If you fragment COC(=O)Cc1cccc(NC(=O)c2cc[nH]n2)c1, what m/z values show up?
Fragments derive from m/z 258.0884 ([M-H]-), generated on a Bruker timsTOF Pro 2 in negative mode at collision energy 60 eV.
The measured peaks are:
	67.0303 (32)
	105.0583 (100)
	129.0564 (3)
	129.0592 (6)
	132.0439 (4)
	158.0247 (51)
	164.0732 (3)
Ion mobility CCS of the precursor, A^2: 164.8
